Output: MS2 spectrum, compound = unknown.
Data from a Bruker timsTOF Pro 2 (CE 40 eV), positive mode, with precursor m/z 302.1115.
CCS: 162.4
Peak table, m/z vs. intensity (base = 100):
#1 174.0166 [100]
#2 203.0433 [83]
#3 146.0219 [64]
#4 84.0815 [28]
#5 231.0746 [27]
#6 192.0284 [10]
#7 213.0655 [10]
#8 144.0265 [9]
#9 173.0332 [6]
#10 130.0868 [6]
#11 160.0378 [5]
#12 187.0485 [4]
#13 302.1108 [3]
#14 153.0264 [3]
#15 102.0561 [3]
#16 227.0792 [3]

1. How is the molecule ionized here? [M+H]+
2. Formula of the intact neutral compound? C13H14F3N3O2
3. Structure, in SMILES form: O=C1NCCCN(C(=O)c2cccc(C(F)(F)F)n2)C1C
